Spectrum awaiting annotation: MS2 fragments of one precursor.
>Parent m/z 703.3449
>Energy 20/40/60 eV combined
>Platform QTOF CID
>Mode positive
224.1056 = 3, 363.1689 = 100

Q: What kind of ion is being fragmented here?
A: [2M+Na]+
Q: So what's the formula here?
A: C20H24N2O3
Q: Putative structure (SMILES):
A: O=C(NC1CC2CCC1O2)N1CCCC2(C=Cc3ccccc3O2)C1
